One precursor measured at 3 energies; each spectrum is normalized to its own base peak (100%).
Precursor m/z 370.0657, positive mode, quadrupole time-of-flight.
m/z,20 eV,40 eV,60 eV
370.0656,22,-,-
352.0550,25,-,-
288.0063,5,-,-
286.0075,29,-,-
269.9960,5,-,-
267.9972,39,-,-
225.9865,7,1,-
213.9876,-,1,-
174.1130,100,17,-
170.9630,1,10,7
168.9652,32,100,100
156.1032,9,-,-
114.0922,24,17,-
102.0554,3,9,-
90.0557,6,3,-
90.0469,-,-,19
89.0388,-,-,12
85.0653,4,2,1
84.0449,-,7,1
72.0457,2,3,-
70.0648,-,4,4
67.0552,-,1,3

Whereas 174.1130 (C8H16NO3+) is the most intense fragment under gentle conditions, 168.9652 (C7H6Br+) prevails under harsh ones.
Which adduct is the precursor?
[M+H]+
Main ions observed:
352.0550 C16H19BrNO3+, 286.0075 C11H13BrNO3+, 267.9972 C11H11BrNO2+, 174.1130 C8H16NO3+, 168.9652 C7H6Br+, 114.0922 C6H12NO+, 90.0469 C7H6+, 89.0388 C7H5+
What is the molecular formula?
C16H20BrNO4
What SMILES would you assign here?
O=C(O)CCN(C(=O)Cc1ccccc1Br)C1CCOCC1
